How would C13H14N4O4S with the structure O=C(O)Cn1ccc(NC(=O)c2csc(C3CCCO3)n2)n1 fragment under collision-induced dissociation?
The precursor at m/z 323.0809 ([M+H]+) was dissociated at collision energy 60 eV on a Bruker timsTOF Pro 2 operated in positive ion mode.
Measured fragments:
[71.0500, 100] = C4H7O+
[83.9905, 3] = C3H2NS+
[92.0496, 2]
[96.0558, 8] = C4H6N3+
[111.0017, 3] = C4H3N2S+
[111.9853, 20] = C4H2NOS+
[122.0353, 8] = C5H4N3O+
[123.0136, 5]
[136.0223, 5] = C7H6NS+
[182.0276, 15] = C8H8NO2S+
[235.0282, 5] = C9H7N4O2S+
Ion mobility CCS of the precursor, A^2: 178.0
